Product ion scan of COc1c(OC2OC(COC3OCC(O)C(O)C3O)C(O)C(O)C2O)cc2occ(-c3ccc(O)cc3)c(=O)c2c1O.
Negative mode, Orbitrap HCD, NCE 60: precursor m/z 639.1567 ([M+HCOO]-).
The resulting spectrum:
major [30-100%]: [284.0327 [C15H8O6-]]
moderate [5-30%]: [299.0562 [C16H11O6-]]
minor [0-5%]: [240.0427 [C14H8O4-], 283.0251 [C15H7O6-]]
